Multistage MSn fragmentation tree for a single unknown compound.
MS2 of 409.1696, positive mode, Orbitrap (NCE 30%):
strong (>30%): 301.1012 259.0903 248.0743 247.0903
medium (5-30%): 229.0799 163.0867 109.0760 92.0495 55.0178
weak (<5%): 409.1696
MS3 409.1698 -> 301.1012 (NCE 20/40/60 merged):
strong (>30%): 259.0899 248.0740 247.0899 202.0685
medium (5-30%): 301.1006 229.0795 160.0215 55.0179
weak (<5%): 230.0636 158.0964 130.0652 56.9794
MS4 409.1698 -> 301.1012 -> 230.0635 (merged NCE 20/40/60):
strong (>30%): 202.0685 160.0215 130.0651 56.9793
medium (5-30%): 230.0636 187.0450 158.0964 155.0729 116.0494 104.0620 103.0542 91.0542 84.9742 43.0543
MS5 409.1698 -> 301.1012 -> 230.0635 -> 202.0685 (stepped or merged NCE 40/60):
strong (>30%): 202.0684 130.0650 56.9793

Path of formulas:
C22H25N4O2S+ -(C6H8N2)-> C16H17N2O2S+ -(C3H5NO)-> C13H12NOS+ -(CO)-> C12H12NS+
ADDUCT	[M+H]+
FORMULA	C22H24N4O2S
SMILES	CC(C)c1ccc(-c2nc(C(=O)NCCC(=O)NCc3cccnc3)cs2)cc1
